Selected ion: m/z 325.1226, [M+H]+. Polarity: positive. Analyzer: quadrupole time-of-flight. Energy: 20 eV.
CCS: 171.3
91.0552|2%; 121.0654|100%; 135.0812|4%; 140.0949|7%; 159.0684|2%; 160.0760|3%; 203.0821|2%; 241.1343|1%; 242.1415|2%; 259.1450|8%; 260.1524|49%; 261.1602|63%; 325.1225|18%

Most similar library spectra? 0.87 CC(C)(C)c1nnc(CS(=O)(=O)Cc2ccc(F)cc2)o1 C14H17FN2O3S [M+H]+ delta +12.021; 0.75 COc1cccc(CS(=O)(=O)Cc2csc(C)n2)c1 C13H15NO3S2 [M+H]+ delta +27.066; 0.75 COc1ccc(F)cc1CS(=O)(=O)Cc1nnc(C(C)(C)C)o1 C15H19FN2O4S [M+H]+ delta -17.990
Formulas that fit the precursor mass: C23H16O2 (+0.9 ppm), C15H20N2O4S (+2.9 ppm), C12H16N6O5 (-8.9 ppm), C12H21F5O2S (-9.0 ppm); 61 CHNOPSFCl formulas within 10 ppm
Formula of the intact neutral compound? C15H20N2O4S
Precursor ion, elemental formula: C15H21N2O4S+
Annotated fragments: 140.0949 C7H12N2O+, 121.0654 C8H9O+
List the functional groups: sulfone; methoxy; benzene ring
SMILES: COc1cccc(CS(=O)(=O)Cc2nnc(C(C)(C)C)o2)c1
